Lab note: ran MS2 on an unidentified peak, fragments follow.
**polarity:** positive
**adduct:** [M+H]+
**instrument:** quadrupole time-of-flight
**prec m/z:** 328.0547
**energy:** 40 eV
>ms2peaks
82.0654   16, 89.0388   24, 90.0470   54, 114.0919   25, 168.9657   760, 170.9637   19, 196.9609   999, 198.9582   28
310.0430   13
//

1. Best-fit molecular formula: C14H18BrNO3
2. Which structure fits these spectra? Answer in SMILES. COC1CC(CO)N(C(=O)c2cc(Br)ccc2C)C1
